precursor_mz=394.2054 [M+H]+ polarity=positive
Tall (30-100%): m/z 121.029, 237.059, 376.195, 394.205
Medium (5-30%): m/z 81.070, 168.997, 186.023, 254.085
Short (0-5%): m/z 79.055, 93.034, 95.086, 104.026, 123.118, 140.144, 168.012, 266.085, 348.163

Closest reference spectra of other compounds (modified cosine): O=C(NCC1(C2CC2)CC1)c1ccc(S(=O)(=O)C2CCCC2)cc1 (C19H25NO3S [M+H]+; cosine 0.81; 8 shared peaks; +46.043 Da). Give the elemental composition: C21H31NO4S. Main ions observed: 376.195 C21H30NO3S+, 237.059 C12H13O3S+, 168.997 C7H5O3S+. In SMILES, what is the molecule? c1cc(C(=O)NCC2(CCO)CCCCC2)ccc1S(=O)(=O)C1CCCC1. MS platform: Bruker timsTOF Pro 2. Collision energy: 20/40/60 eV combined. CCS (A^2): 206.1.
